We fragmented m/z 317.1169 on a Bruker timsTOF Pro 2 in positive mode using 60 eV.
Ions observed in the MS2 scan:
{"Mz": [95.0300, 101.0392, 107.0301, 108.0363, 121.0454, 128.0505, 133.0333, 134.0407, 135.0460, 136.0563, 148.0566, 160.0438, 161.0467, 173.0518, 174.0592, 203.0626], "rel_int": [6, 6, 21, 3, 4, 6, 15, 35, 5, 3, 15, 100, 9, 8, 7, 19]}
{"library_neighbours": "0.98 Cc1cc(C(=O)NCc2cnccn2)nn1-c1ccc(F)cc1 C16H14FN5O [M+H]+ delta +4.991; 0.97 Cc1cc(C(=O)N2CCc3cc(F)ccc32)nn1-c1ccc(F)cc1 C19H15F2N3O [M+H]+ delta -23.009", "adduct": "[M+H]+", "candidate_formulas": "C12H22ClFO6 (+2.3 ppm), C8H15F3N6O4 (-3.4 ppm), C14H13FN6O2 (+3.9 ppm), C11H23ClFN2O3P (-7.2 ppm); 61 CHNOPSFCl formulas within 10 ppm", "formula": "C14H13FN6O2", "fragments": "203.0626 C11H8FN2O+; 173.0518 C10H6FN2+; 160.0438 C9H5FN2+", "groups": "amide, methoxy, benzene ring, pyrazole, aryl fluoride", "smiles": "COc1nc(NC(=O)c2cc(C)n(-c3ccc(F)cc3)n2)n[nH]1"}
